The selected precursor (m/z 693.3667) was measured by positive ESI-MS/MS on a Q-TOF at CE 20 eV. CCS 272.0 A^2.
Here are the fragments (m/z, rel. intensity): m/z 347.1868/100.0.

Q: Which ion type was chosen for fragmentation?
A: [2M+H]+
Q: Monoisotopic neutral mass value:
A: 346.1794
Q: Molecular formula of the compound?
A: C21H22N4O
Q: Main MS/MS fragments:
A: 347.1868 C21H23N4O+
